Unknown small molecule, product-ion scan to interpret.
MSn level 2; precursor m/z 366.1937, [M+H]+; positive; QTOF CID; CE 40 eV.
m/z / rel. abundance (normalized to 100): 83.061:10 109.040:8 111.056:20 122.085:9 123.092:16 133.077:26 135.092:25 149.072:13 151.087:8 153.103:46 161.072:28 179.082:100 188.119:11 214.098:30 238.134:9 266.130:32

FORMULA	C20H23N5O2
NAME	(2R,3R)-N-[3-(3,5-dimethylphenyl)-1H-pyrazol-5-yl]-2-(1-methyl-1H-imidazol-2-yl)oxolane-3-carboxamide
SMILES	Cn1ccnc1C1OCCC1C(=O)Nc1cc(-c2cc(C)cc(C)c2)n[nH]1
